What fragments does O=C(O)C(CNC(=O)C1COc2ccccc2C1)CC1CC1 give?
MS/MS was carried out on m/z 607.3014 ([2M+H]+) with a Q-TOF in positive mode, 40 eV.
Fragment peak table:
98.097:7[C6H12N+] 105.072:4[C8H9+] 109.066:3[C7H9O+] 126.092:12[C7H12NO+] 133.066:5[C9H9O+] 144.103:6[C7H14NO2+] 161.062:6[C10H9O2+] 178.087:30[C10H12NO2+] 258.151:7[C16H20NO2+] 286.145:100[C17H20NO3+] 304.155:63[C17H22NO4+]
